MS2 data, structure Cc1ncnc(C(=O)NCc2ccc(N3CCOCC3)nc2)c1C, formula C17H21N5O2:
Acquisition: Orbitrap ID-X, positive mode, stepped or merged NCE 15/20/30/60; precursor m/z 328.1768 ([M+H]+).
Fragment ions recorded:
Tall, >30%	177.102 [C10H13N2O+]	328.176 [C17H22N5O2+]
Medium, 5-30%	106.065	220.108 [C11H14N3O2+]
Short, <5%	132.068 [C8H8N2+]	165.102 [C9H13N2O+]	167.085
